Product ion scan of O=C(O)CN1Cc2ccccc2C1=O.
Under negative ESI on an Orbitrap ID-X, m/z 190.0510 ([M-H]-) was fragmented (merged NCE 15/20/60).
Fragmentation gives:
{146.0606, 999} (C9H8NO-)
{190.0505, 452} (C10H8NO3-)
{41.9981, 255} (CNO-)
{144.0448, 87} (C9H6NO-)
{131.0372, 76} (C8H5NO-)
{91.0548, 72} (C7H7-)
{128.0501, 22} (C9H6N-)
